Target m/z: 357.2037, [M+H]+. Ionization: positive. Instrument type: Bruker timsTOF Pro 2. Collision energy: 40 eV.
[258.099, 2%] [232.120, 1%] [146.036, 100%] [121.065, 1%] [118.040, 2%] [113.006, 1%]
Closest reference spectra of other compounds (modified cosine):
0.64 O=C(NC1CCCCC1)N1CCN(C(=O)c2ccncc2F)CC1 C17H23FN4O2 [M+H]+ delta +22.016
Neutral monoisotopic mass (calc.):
356.1961
What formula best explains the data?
C18H24N6O2
Substructures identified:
amide, urea, piperazine, pyrazole, pyrimidine
Resolved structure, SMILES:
O=C(NC1CCCCC1)N1CCN(C(=O)c2cnn3cccnc23)CC1
